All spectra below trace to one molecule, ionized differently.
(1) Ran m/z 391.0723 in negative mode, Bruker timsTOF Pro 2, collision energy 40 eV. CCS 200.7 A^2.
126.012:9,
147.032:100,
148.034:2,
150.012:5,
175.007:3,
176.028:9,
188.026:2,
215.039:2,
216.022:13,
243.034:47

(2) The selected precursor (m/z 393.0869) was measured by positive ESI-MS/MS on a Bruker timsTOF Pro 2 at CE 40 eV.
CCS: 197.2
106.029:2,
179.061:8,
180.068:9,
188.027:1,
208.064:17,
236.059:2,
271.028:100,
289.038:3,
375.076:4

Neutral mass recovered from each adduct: 392.0796 from 391.0723 as [M-H]-, 392.0796 from 393.0869 as [M+H]+.
Formula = C19H13ClN6O2
Fragments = from the [M+H]+ precursor, 375.076 C19H12ClN6O+; 271.028 C14H8ClN2O2+; 180.068 C12H8N2+; 179.061 C12H7N2+
Smiles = Cc1n[nH]c(NC(=O)c2cc(-c3ccco3)n(-c3cccc(Cl)c3)n2)c1C#N
